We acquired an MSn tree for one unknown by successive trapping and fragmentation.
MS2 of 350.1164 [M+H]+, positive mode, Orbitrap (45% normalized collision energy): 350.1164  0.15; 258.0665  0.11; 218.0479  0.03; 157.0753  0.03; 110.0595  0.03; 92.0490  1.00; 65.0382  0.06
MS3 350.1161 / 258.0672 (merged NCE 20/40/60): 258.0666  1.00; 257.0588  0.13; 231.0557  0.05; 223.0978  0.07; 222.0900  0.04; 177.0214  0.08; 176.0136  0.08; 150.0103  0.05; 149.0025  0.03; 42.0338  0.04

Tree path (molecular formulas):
C19H17ClN5+, minus C6H6N gives C13H11ClN4+
Q: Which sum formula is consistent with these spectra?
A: C19H16ClN5
Q: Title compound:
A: 3-(4-chlorophenyl)-5-methyl-N-(pyridin-3-ylmethyl)pyrazolo[1,5-a]pyrimidin-7-amine
Q: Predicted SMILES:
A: Cc1cc(NCc2cccnc2)n2ncc(-c3ccc(Cl)cc3)c2n1
